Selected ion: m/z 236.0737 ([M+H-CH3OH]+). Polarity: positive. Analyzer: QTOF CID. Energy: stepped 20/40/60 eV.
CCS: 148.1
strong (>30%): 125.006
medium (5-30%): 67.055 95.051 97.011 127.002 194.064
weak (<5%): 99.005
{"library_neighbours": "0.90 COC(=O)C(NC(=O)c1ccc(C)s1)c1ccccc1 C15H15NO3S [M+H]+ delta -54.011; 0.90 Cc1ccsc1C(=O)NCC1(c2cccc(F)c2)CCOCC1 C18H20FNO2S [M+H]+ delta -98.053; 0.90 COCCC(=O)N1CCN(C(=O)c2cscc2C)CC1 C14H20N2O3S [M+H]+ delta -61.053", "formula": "C13H17NO3S", "fragments": "194.064 C10H12NOS+; 125.006 C6H5OS+; 97.011 C5H5S+; 95.051 C6H7O+; 67.055 C5H7+", "smiles": "COC(=O)CC(NC(=O)c1sccc1C)C1CC1", "name": "methyl 3-cyclopropyl-3-[(3-methylthiophen-2-yl)formamido]propanoate"}
